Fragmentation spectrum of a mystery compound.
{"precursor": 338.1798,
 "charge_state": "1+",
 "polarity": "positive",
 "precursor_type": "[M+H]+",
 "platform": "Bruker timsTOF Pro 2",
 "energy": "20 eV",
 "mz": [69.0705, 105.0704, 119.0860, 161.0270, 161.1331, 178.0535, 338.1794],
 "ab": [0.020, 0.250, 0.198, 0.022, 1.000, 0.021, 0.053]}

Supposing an [M+H]+ ion, M works out to 338.1798 - 1.0073 = 337.1725 Da.
Of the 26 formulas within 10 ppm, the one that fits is C18H27NO3S (+4.0 ppm, RDBE 6).
The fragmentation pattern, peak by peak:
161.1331 C12H17+, loss of C6H11NO3S
105.0704 C8H9+, loss of C10H19NO3S
Which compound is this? N-[2,2-dimethyl-1-(3-methylphenyl)propyl]-1,1-dioxo-1lambda6-thiane-4-carboxamide, C18H27NO3S, SMILES Cc1cccc(C(NC(=O)C2CCS(=O)(=O)CC2)C(C)(C)C)c1.
